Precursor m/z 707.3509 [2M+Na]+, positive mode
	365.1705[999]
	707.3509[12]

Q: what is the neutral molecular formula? C17H22N6O2
Elemental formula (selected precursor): C34H44N12NaO4+
Which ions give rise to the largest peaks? 365.1705 C17H22N6NaO2+
Instrument: Bruker timsTOF Pro 2
Energy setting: stepped 20/40/60 eV
Collision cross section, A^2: 266.3
